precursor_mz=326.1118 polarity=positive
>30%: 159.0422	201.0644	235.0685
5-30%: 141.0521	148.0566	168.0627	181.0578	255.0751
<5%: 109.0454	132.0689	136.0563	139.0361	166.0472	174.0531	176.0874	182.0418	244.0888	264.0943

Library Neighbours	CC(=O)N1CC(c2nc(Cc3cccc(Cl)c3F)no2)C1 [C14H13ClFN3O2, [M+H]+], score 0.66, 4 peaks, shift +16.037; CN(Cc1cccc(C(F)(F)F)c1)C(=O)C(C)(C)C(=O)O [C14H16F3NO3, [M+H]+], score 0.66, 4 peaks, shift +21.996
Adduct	[M+H]+
Neutral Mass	325.1038
Formula	C15H14F3N3O2
Smiles	CC(=O)N1CC(c2nc(Cc3cccc(C(F)(F)F)c3)no2)C1
Name	1-[3-(3-{[3-(trifluoromethyl)phenyl]methyl}-1,2,4-oxadiazol-5-yl)azetidin-1-yl]ethan-1-one
Instrument	Bruker timsTOF Pro 2
Collision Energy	40 eV
Ccs	166.0
